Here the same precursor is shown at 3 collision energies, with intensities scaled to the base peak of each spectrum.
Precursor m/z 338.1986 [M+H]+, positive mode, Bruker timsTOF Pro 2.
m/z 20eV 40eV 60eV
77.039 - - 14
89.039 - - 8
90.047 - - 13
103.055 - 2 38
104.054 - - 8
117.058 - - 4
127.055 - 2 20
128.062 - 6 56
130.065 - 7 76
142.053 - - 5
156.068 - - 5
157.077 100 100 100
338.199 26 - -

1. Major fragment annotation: 157.077 C10H9N2+; 130.065 C9H8N+; 128.062 C10H8+; 127.055 C10H7+; 103.055 C8H7+; 90.047 C7H6+; 77.039 C6H5+
2. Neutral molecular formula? C19H23N5O
3. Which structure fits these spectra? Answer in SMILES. Cc1cnn(CC2CN(Cc3ccc(-n4cccn4)cc3)CCO2)c1
